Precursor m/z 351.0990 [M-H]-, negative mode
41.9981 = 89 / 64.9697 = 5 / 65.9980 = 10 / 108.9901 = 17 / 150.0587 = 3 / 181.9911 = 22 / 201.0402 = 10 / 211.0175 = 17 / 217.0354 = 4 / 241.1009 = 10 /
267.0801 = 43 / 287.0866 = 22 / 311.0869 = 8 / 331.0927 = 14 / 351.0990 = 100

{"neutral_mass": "352.1068", "formula": "C14H19F3N2O3S", "precursor_ion": "C14H18F3N2O3S-", "smiles": "CCCCN(C)S(=O)(=O)c1ccc(NC(=O)CC(F)(F)F)cc1", "instrument": "Orbitrap ID-X", "collision_energy": "30% (normalized)"}
